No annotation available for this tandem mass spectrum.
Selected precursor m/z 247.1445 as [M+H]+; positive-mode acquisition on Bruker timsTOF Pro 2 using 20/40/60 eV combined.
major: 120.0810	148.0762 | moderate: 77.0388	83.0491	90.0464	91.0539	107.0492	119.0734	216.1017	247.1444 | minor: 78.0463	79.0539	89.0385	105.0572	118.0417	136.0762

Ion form [M+H]+; neutral M computed as 247.1445 - 1.0073 = 246.1372.
8 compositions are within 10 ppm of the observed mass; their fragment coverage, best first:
C14H18N2O2 +1.6 ppm, 100%
C7H15FN8O +7.9 ppm, 98%
C9H19ClN6 +5.1 ppm, 40%
C7H18N8S -1.2 ppm, 15%
C12H23O3P -5.1 ppm, 4%
Top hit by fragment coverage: C14H18N2O2 [+1.6 ppm, RDBE 7]
Proposed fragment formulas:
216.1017 C13H14NO2+, loss of methylamine (CH5N)
148.0762 C9H10NO+, loss of C5H9NO
120.0810 C8H10N+, loss of C6H9NO2
119.0734 C8H9N+, loss of C6H10NO2
107.0492 C7H7O+, loss of C7H12N2O
91.0539 C7H7+, loss of C7H12N2O2; benzyl/tropylium
90.0464 C7H6+, loss of C7H13N2O2
83.0491 C5H7O+, loss of C9H12N2O
77.0388 C6H5+, loss of C8H14N2O2; phenyl
Fragmentation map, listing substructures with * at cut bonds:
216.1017 *C(=O)c1ccc(CNC(=O)C2CC2C)cc1
148.0762 *Cc1ccc(C(=O)NC)cc1
107.0492 *C(=O)c1ccc(*)cc1
91.0539 *Cc1ccc(*)cc1
The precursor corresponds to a C14H18N2O2 species with structure CNC(=O)c1ccc(CNC(=O)C2CC2C)cc1.
Other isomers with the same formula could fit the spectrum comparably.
